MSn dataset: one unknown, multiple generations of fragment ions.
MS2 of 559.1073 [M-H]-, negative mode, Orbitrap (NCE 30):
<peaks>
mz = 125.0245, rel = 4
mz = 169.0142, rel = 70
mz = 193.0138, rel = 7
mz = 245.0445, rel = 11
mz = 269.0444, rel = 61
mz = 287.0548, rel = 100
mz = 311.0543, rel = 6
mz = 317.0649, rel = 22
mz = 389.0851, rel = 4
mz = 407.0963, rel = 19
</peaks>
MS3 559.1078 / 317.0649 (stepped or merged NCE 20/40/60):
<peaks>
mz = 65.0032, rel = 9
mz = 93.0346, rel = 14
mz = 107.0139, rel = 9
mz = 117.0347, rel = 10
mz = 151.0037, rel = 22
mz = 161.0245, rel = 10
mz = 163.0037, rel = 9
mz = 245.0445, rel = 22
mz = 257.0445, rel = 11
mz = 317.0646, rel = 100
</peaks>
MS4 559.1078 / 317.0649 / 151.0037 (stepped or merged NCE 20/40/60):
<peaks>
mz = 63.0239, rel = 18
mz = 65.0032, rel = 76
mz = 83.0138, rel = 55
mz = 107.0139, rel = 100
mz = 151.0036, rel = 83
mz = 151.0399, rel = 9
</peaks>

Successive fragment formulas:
C26H23O14-, minus C10H10O7 gives C16H13O7-, minus C9H10O3 gives C7H3O4-
formula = C26H24O14
class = Organooxygen compounds / Carbohydrates and carbohydrate conjugates
smiles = O=C(OC1C(c2c(O)cc(O)c(C(=O)c3ccc(O)cc3)c2O)OC(CO)C(O)C1O)c1cc(O)c(O)c(O)c1
